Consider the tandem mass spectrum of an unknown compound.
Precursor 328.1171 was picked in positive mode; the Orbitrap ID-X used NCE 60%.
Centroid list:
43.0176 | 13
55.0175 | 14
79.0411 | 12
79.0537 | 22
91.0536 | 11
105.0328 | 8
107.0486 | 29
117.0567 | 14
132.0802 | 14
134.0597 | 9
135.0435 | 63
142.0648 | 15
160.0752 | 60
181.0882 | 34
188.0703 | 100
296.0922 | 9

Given [M+H]+, one obtains M = 328.1171 - 1.0073 = 327.1098 Da.
Tolerance 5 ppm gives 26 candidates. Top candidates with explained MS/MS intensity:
C12H18N5O4P +0.6 ppm, 98%
C11H14FN7O4 +2.1 ppm, 98%
C18H17NO5 -2.6 ppm, 100%
C11H17N7O3S -4.7 ppm, 100%
Tie-break: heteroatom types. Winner C18H17NO5 (-2.6 ppm, RDBE 11); runner-up C11H17N7O3S needs more element kinds.
Top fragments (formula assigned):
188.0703 C11H10NO2+, loss of C7H8O3
160.0752 C10H10NO+, loss of C8H8O4
142.0648 C10H8N+, loss of C8H10O5
135.0435 C8H7O2+, loss of C10H11NO3
107.0486 C7H7O+, loss of C11H11NO4
79.0537 C6H7+, loss of C12H11NO5
55.0175 C3H3O+, loss of C15H15NO4
Rough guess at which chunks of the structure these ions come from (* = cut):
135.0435 *C1COc2ccccc2O1
107.0486 *COc1ccccc1*
79.0537 *c1ccccc1*
Hence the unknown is COC(=O)c1ccc(C)c(NC(=O)C2COc3ccccc3O2)c1, corresponding to C18H17NO5.
